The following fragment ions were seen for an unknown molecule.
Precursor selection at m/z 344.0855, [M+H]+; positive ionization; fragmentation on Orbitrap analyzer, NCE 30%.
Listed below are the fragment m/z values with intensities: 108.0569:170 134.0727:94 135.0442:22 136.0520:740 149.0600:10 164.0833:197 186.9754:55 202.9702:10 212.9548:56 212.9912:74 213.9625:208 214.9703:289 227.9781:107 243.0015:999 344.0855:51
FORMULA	C15H22BrNO3
SMILES	CCOc1c(CNCC2CCCO2)cc(Br)cc1OC
